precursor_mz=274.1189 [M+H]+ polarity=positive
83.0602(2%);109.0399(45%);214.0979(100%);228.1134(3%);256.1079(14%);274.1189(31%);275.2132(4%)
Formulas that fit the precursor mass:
C14H15N3O3 (+1.0 ppm), C9H18F3N3OS (-2.4 ppm), C10H19F3NO2P (+3.9 ppm), C8H16N7O2P (+4.8 ppm), C12H14F3N3O (+10.0 ppm); 26 CHNOPSFCl formulas within 10 ppm
Elemental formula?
C14H15N3O3
Can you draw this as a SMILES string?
c1nn(C)cc1C(=O)Nc1ccc(CCC(=O)O)cc1
Instrument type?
Bruker timsTOF Pro 2
Collision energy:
20 eV
Collision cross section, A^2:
167.1
